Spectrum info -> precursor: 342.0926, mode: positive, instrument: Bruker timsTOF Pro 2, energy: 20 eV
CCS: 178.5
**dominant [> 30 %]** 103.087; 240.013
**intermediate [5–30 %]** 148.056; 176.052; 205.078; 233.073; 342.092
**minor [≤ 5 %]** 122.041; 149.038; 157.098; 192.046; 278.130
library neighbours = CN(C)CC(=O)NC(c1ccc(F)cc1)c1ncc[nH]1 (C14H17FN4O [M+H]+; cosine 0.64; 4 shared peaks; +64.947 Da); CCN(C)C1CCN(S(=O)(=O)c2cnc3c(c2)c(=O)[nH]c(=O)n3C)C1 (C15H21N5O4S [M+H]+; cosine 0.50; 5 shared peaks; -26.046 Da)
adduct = [M+H]+
neutral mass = 341.0846
formula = C14H16FN3O4S
groups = amide; sulfonamide; benzene ring; aryl fluoride
smiles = CN(C)C(=O)CNS(=O)(=O)Cc1cc(-c2ccc(F)cc2)no1
